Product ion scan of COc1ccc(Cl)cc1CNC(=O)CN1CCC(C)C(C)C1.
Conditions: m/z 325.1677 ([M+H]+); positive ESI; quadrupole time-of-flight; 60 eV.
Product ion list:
MZ: 84.0808 | RelativeIntensity: 100 | annotation: C5H10N+
MZ: 126.1283 | RelativeIntensity: 74 | annotation: C8H16N+
MZ: 125.0157 | RelativeIntensity: 48 | annotation: C7H6Cl+
MZ: 83.0856 | RelativeIntensity: 22 | annotation: C6H11+
MZ: 89.0387 | RelativeIntensity: 16 | annotation: C7H5+
MZ: 96.0811 | RelativeIntensity: 6 | annotation: C6H10N+
MZ: 98.9993 | RelativeIntensity: 6 | annotation: C5H4Cl+
MZ: 97.0885 | RelativeIntensity: 6 | annotation: C6H11N+
MZ: 70.0647 | RelativeIntensity: 5 | annotation: C4H8N+
MZ: 91.0544 | RelativeIntensity: 3 | annotation: C7H7+
MZ: 111.1044 | RelativeIntensity: 2 | annotation: C7H13N+
MZ: 155.0256 | RelativeIntensity: 2 | annotation: C8H8ClO+
